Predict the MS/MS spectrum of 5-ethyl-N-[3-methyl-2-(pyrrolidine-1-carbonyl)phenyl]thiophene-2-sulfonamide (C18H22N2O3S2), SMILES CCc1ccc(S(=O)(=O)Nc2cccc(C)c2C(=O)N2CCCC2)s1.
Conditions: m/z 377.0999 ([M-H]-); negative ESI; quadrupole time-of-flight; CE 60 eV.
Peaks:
high, >30%:
111.027 [C6H7S-]
mid, 5-30%:
110.008,110.020 [C6H6S-],125.031 [C6H7NS-],199.046,199.088,214.070,259.092,377.100 [C18H21N2O3S2-]
low, <5%:
109.012 [C6H5S-],131.061 [C8H7N2-],159.056 [C9H7N2O-],197.073,214.033,227.040,263.118
CCS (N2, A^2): 189.0
